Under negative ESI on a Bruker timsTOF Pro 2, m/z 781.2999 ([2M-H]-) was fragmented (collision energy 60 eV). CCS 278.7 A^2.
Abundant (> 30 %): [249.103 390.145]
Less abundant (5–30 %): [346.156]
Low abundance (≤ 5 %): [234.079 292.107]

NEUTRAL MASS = 391.1532
FORMULA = C22H21N3O4
PRECURSOR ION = C44H41N6O8-
SMILES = COc1ccc(-c2nn(-c3ccccc3)cc2C(=O)N2CCC(C(=O)O)C2)cc1
